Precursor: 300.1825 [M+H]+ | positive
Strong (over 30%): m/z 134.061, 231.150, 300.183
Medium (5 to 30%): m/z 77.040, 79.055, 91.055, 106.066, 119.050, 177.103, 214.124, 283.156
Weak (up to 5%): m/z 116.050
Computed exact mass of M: 299.1746. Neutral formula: C16H21N5O. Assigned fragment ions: 283.156 C16H19N4O+; 231.150 C14H19N2O+; 214.124 C14H16NO+; 134.061 C8H8NO+; 119.050 C8H7O+; 106.066 C7H8N+; 91.055 C7H7+; 77.040 C6H5+. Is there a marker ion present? 91.055 = benzyl/tropylium; 77.040 = phenyl. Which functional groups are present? amide, tertiary amine, benzene ring, piperidine. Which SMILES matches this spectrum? NC(=O)c1cccc(CN2CCCC(Cn3cncn3)C2)c1. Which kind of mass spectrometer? Bruker timsTOF Pro 2. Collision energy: stepped 20/40/60 eV. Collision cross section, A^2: 176.2.
